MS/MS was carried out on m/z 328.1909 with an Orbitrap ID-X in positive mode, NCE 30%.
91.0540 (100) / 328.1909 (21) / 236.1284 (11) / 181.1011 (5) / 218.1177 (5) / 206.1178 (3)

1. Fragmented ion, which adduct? [M+H]+
2. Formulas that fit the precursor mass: C12H27ClFN5O2 (-0.3 ppm), C20H25NO3 (+0.5 ppm), C14H31Cl2N3O (-2.4 ppm); 14 CHNOPSFCl formulas within 5 ppm
3. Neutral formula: C20H25NO3
4. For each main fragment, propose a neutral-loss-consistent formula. 236.1284 C13H18NO3+, 218.1177 C13H16NO2+, 91.0540 C7H7+
5. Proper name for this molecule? ((2R,6S)-4-benzyl-6-(benzyloxymethyl)morpholin-2-yl)methanol
6. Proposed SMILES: OCC1CN(Cc2ccccc2)CC(COCc2ccccc2)O1
